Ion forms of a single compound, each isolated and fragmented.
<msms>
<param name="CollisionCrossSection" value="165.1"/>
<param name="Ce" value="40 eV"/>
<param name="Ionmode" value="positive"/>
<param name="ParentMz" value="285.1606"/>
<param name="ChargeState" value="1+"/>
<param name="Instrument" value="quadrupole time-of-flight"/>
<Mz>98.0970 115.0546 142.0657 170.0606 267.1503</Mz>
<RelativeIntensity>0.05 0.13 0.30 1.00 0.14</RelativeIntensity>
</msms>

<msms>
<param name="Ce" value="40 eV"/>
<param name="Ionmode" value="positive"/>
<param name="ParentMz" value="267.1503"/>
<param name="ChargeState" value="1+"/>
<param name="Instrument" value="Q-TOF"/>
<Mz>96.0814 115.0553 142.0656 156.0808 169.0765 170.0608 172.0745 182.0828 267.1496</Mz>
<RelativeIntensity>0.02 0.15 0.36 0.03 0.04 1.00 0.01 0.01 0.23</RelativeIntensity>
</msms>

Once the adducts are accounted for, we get 284.1533 from 285.1606 as [M+H]+; 284.1536 from 267.1503 as [M+H-H2O]+.
Question: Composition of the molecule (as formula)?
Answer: C17H20N2O2
Question: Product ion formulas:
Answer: from the [M+H]+ precursor, 267.1503 C17H19N2O+; 170.0606 C11H8NO+; 142.0657 C10H8N+; 98.0970 C6H12N+
Question: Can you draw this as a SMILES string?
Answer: Cc1ccc2cccc(C(=O)N3CCCCC3CO)c2n1
